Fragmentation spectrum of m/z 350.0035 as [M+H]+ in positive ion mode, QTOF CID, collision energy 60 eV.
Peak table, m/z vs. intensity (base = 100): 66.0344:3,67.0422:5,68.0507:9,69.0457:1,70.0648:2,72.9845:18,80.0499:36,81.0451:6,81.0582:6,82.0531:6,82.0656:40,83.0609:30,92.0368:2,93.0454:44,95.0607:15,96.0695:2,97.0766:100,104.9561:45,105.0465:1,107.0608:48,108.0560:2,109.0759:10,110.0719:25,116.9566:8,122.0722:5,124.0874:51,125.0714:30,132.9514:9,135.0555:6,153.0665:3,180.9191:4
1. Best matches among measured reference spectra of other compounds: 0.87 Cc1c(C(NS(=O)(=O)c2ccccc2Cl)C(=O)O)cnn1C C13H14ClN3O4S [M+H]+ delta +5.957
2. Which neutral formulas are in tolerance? C11H12ClN3O4S2 (+1.3 ppm), C9H5F6N3O3S (+1.8 ppm), C10H14Cl2FNO5S (+2.4 ppm), C14H11ClF3NS2 (-3.2 ppm), C8H11F3N3O3PS2 (+8.8 ppm); 114 CHNOPSFCl formulas within 10 ppm
3. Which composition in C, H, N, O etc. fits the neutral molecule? C11H12ClN3O4S2
4. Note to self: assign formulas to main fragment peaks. 124.0874 C6H10N3+; 107.0608 C6H7N2+; 97.0766 C5H9N2+
5. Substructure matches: carboxylic acid, sulfonamide, thiophene, pyrazole, aryl chloride
6. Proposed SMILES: Cc1c(C(NS(=O)(=O)c2ccc(Cl)s2)C(=O)O)cnn1C
